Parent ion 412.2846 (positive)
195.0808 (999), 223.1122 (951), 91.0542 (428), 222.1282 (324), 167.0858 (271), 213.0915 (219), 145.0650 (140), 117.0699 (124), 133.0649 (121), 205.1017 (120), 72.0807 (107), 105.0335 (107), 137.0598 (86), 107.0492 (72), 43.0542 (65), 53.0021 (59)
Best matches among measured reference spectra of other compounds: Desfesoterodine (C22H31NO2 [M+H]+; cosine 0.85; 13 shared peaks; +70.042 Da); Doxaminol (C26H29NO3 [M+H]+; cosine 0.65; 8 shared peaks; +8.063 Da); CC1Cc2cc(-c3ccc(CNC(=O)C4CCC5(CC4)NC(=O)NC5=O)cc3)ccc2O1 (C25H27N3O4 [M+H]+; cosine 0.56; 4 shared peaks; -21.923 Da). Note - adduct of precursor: [M+H]+. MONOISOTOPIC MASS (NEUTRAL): 411.2773. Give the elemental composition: C26H37NO3. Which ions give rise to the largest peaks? 223.1122 C16H15O+; 213.0915 C14H13O2+; 195.0808 C14H11O+; 167.0858 C13H11+; 91.0542 C7H7+. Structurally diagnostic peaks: 107.0492 = hydroxybenzyl, 91.0542 = benzyl/tropylium. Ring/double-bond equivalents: 9. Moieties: ester, alcohol, tertiary amine, benzene ring. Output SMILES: c1cc(OC(=O)C(C)C)c(C(CCN(C(C)C)C(C)C)c2ccccc2)cc1CO. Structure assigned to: Fesoterodine. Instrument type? Orbitrap ID-X. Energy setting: 60% (normalized).
